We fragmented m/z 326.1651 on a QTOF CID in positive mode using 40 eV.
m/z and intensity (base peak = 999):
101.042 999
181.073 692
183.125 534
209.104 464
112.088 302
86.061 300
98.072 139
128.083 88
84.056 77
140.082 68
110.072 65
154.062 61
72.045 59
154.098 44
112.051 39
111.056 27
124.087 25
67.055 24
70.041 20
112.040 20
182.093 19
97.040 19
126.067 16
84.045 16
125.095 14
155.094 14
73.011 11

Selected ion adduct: [M+H]+. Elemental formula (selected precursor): C14H24N5O2S+. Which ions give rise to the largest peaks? 183.125 C8H15N4O+, 181.073 C7H9N4O2+, 101.042 C5H9S+. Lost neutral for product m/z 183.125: C6H9NOS. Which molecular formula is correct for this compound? C14H23N5O2S. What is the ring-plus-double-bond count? 6. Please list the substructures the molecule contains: urea, thioether, morpholine. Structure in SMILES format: C(NC(=O)N1CCOC(c2nncn2CC)C1)C1CCCS1.
